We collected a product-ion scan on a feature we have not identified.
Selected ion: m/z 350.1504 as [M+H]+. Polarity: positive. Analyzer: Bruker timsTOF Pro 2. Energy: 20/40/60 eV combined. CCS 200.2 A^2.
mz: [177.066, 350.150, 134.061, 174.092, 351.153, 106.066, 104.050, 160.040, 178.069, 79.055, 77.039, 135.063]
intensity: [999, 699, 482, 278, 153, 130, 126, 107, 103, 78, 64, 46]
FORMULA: C20H19N3O3
GROUPS: amide, lactam, benzene ring, pyridine, furan
SMILES: Cc1ccc2oc(C(=O)NC(C)c3ccc4c(c3)CCC(=O)N4)cc2n1
